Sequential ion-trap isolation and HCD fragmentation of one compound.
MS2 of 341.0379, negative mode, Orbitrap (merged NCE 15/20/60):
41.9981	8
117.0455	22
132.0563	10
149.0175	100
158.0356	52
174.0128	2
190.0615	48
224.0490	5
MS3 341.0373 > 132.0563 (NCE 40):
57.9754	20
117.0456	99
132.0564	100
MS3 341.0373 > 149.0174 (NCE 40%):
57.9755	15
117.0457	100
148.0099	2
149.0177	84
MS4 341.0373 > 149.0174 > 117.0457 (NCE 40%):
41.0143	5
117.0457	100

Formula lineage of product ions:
C12H13N4O4S2- -(C5H8N2O4S)-> C7H5N2S- -(S)-> C7H5N2-
ADDUCT	[M-H]-
FORMULA	C12H14N4O4S2
SMILES	COC(=O)N=C(S)Nc1ccccc1NC(S)=NC(=O)OC
